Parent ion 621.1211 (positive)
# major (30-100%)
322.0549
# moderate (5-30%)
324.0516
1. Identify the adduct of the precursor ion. [2M+Na]+
2. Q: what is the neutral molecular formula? C13H17NO3S2
3. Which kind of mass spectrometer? Bruker timsTOF Pro 2
4. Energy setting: 40 eV
5. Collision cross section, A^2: 232.2
